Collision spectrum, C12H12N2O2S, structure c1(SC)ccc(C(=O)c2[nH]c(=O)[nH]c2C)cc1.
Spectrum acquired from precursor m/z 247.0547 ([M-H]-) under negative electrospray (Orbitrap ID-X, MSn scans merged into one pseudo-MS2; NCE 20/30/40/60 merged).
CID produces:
STRONG, > 30 %	81.9932 / 108.0038 / 123.0198 / 147.0147 / 232.0306 / 247.0540
MEDIUM, 5–30 %	146.0069 / 231.0227
